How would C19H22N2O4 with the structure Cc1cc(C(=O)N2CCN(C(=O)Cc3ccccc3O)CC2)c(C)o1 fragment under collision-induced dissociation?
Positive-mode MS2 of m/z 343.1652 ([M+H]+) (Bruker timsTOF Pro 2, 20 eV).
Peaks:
123.045 100 <C7H7O2+>, 209.129 27 <C11H17N2O2+>, 325.156 11 <C19H21N2O3+>, 343.166 10 <C19H23N2O4+>, 203.119 4 <C12H15N2O+>, 107.050 3 <C7H7O+>
